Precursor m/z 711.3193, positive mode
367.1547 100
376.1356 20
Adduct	[2M+Na]+
Formula	C18H21FN4O2
Instrument	Bruker timsTOF Pro 2
Collision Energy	stepped 20/40/60 eV
Ccs	271.4
